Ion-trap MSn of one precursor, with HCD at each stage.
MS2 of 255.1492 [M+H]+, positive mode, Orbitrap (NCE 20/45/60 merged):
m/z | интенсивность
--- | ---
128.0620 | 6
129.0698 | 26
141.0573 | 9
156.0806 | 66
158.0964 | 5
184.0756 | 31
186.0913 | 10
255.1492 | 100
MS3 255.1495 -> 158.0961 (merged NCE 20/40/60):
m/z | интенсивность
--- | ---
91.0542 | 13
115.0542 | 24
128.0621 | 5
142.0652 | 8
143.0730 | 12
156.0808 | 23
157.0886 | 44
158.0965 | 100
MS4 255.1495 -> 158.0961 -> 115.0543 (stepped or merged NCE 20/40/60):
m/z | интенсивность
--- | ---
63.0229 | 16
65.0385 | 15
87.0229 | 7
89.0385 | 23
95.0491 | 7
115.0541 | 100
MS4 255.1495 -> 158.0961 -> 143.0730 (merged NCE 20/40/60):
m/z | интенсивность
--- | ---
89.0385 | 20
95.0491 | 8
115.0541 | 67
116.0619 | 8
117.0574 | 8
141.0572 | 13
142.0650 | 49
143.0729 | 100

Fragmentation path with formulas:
C16H19N2O+ -(C5H7NO)-> C11H12N+ -(C2H5N)-> C9H7+
C16H19N2O+ -(C5H7NO)-> C11H12N+ -(CH3)-> C10H9N+
Q: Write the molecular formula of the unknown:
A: C16H18N2O
Q: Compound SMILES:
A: Cc1ccc2nc(C)c(C(=O)NCC3CC3)cc2c1
